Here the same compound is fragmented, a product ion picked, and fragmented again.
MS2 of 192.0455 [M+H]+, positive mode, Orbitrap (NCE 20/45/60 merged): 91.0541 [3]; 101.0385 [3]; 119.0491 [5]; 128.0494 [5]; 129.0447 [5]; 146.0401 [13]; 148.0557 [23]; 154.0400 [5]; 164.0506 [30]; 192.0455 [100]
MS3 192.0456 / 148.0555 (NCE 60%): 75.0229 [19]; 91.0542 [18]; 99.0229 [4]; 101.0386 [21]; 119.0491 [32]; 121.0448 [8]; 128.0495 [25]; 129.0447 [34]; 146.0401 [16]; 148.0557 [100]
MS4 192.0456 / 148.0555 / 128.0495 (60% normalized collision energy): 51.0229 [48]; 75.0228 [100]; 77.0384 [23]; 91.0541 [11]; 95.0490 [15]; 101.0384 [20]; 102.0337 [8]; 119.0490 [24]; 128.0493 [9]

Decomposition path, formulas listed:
C10H7FNO2+, minus CO2 gives C9H7FN+, minus FH gives C9H6N+
Neutral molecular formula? C10H6FNO2. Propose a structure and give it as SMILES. c1(F)ccc2ncc(C(=O)O)cc2c1.
